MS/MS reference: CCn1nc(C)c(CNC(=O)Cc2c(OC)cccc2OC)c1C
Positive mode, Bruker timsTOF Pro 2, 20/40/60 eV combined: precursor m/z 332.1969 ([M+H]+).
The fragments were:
M/Z	Abundance	assignment
137.108	100.0	C8H13N2+
109.076	47.2	C6H9N2+
332.198	25.0	C18H26N3O3+
125.108	24.8	C7H13N2+
151.076	8.2	C9H11O2+
91.054	4.9	C7H7+
180.112	3.6	C9H14N3O+
68.050	3.4
97.076	2.1	C5H9N2+
